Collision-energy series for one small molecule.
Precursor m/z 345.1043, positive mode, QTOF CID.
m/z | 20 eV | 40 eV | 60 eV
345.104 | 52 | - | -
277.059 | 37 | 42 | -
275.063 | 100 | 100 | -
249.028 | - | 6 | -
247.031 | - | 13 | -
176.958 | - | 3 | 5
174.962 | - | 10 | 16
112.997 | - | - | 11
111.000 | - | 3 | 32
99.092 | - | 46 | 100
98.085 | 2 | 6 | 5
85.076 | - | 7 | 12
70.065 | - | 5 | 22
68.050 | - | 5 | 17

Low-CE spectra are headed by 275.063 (C11H16ClN2O2S+); high-CE spectra are headed by 99.092 (C5H11N2+).
Q: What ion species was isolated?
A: [M+H]+
Q: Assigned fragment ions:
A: 275.063 C11H16ClN2O2S+, 174.962 C6H4ClO2S+, 111.000 C6H4Cl+, 99.092 C5H11N2+, 70.065 C4H8N+, 68.050 C4H6N+
Q: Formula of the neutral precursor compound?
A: C15H21ClN2O3S
Q: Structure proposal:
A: CC(C)C(=O)N1CCCN(S(=O)(=O)c2ccccc2Cl)CC1
